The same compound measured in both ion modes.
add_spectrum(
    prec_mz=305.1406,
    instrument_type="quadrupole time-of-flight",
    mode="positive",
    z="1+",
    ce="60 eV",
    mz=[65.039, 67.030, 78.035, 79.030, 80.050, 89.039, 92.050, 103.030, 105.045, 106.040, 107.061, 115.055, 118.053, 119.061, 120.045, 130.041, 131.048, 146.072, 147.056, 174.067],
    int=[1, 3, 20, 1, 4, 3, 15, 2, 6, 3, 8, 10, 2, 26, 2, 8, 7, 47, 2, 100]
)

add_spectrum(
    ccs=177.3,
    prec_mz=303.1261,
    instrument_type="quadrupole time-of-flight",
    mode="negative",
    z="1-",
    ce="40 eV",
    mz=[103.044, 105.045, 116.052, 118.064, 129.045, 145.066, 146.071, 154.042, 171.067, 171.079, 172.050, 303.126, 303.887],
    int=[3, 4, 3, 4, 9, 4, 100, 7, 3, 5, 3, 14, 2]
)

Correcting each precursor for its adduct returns 304.1333 from 305.1406 as [M+H]+, 304.1334 from 303.1261 as [M-H]-.
{"formula": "C18H16N4O", "fragments": "from the [M+H]+ precursor, 174.067 C9H8N3O+; 146.072 C8H8N3+; 130.041 C7H4N3+; 115.055 C9H7+", "smiles": "C#Cc1cccc(CNC(=O)c2cnn3c(C)cc(C)nc23)c1"}
